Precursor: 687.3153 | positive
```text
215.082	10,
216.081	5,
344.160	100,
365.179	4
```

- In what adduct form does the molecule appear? [2M+H]+
- Formula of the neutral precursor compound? C18H21N3O4
- Which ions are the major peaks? 344.160 C18H22N3O4+; 215.082 C12H11N2O2+
- Please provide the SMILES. CN(CC(=O)N1CCCC(C(=O)O)C1)C(=O)c1cccc(CC#N)c1
- MS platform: Bruker timsTOF Pro 2
- Which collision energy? 20 eV
- Collision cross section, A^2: 238.1
